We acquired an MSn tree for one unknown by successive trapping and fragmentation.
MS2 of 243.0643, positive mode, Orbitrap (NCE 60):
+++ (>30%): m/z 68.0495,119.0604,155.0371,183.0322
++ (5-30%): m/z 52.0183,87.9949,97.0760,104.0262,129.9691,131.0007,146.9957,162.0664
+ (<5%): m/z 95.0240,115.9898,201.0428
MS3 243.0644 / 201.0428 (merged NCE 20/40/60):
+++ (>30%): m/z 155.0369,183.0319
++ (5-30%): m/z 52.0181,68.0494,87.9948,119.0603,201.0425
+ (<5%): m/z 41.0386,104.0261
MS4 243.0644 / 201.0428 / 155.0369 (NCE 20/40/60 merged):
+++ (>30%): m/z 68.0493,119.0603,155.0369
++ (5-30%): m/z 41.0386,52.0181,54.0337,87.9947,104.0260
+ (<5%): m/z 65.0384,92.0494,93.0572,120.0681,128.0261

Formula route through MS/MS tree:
C9H12ClN4O2+, minus CH2N2 gives C8H10ClN2O2+, minus CH2O2 gives C7H8ClN2+
Q: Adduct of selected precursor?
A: [M+H]+
Q: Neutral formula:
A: C9H11ClN4O2
Q: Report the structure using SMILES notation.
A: N=C1CCCN1Cc1nc(O)nc(O)c1Cl
Q: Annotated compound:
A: Tipiracil
